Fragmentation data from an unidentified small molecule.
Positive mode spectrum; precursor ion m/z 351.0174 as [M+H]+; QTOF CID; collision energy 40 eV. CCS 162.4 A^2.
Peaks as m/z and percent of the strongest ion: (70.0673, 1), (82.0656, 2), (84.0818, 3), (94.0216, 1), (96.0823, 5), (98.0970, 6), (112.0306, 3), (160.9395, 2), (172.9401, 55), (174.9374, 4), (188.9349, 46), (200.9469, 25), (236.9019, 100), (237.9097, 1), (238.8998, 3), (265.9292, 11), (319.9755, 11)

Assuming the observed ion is [M+H]+, M is 351.0174 - 1.0073 = 350.0101 Da.
Elemental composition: C12H16BrFN2O2S, +0.4 ppm, RDBE 5.
Interpreting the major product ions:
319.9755 C11H12BrFNO2S+, loss of methylamine (CH5N)
265.9292 C7H6BrFNO2S+, loss of C5H11N
236.9019 C6H3BrFO2S+, loss of C6H14N2
172.9401 C6H3BrF+, loss of C6H14N2O2S
98.0970 C6H12N+, loss of C6H5BrFNO2S
96.0823 C6H10N+, loss of C6H7BrFNO2S
Cleaved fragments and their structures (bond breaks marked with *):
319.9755 *CC1CCCN1S(=O)(=O)c1ccc(F)cc1Br
265.9292 *CN(*)S(=O)(=O)c1ccc(F)cc1Br
236.9019 *S(=O)(=O)c1ccc(F)cc1Br
172.9401 *c1ccc(F)cc1Br
Hit: {[1-(2-bromo-4-fluorobenzenesulfonyl)pyrrolidin-2-yl]methyl}(methyl)amine, C12H16BrFN2O2S, CNCC1CCCN1S(=O)(=O)c1ccc(F)cc1Br
